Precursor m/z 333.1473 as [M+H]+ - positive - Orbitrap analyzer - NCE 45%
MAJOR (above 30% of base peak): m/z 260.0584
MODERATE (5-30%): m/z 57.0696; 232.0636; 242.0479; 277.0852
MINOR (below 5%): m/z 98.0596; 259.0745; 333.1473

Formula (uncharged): C17H21ClN4O. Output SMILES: C1CC(C(=O)NC(C)(C)C)CN1c1cnc2cc(Cl)ccc2n1.
